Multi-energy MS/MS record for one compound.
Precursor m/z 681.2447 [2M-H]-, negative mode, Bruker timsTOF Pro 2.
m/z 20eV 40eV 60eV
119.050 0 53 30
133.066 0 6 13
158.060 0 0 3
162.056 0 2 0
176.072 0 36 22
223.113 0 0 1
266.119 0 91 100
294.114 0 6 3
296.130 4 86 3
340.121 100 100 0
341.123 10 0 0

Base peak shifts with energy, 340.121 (C19H18NO5-) first, then 266.119 (C17H16NO2-) at the top of the ramp.
FRAGMENTS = 340.121 C19H18NO5-; 296.130 C18H18NO3-; 266.119 C17H16NO2-; 176.072 C10H10NO2-; 133.066 C9H9O-; 119.050 C8H7O-
FORMULA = C19H19NO5
SMILES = c1cccc2c1C(C(=O)NCc1ccc(OC)c(C(=O)O)c1)CCO2
